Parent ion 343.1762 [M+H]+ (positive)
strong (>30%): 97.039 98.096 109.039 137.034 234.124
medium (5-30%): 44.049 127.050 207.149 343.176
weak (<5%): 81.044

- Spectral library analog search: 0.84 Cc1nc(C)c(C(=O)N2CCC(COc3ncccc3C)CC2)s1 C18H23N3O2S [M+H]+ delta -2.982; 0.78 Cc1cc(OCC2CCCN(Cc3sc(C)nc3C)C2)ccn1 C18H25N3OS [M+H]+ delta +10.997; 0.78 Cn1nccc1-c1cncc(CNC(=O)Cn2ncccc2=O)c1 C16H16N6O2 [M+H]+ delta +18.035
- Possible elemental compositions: C16H24F2N4S (-0.1 ppm), C18H22N4O3 (-0.8 ppm), C13H31ClN4S2 (+3.1 ppm), C13H25F3N4OS (-3.5 ppm); 24 CHNOPSFCl formulas within 5 ppm
- Write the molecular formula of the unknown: C18H22N4O3
- Label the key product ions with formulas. 234.124 C12H16N3O2+; 137.034 C6H5N2O2+; 109.039 C5H5N2O+
- double_bond_equivalents: 10
- Structure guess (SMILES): Cc1cccc(OCC2CCCN(C(=O)Cn3ncccc3=O)C2)n1
- MS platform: Orbitrap ID-X
- CE: stepped or merged NCE 20/30/60
